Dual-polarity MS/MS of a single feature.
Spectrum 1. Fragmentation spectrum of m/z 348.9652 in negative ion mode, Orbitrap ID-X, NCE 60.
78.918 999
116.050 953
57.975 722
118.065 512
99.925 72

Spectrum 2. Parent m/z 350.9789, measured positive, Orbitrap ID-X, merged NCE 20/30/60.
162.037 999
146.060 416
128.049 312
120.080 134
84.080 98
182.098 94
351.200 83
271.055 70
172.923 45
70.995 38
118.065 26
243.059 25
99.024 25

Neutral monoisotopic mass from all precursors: 349.9725 from 348.9652 as [M-H]-; 349.9716 from 350.9789 as [M+H]+.
1. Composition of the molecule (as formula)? C14H11BrN2O2S
2. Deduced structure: O=C(NC(=S)N1CCc2ccccc21)c1ccc(Br)o1
